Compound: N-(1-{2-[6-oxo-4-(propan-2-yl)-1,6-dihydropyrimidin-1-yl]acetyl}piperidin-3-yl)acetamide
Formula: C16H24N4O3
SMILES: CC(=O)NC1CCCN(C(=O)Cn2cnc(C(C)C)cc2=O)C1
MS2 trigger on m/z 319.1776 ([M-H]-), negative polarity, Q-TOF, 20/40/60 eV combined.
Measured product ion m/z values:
strong (>30%): 151.0877 [C8H11N2O-] 319.1792 [C16H23N4O3-]
medium (5-30%): 82.0170 137.0719 [C7H9N2O-] 141.1037 [C7H13N2O-] 260.1400 [C14H18N3O2-]
weak (<5%): 139.0871 [C7H11N2O-] 177.0666 [C9H9N2O2-] 277.1700
